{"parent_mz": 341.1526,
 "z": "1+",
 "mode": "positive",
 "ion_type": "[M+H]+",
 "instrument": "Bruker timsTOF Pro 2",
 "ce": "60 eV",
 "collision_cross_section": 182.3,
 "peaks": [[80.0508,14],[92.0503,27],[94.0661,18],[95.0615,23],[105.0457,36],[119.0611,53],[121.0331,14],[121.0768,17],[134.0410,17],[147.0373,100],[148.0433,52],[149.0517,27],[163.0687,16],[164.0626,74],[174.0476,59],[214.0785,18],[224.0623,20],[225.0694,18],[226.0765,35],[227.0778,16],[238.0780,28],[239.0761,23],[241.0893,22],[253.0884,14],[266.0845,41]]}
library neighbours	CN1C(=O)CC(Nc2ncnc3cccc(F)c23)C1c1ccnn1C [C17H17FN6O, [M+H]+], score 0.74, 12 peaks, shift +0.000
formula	C17H17FN6O
rdbe	12
smiles	CN1C(=O)CC(Nc2ncnc3ccc(F)cc23)C1c1ccnn1C
name	(4R,5R)-4-[(6-fluoroquinazolin-4-yl)amino]-1-methyl-5-(1-methyl-1H-pyrazol-5-yl)pyrrolidin-2-one
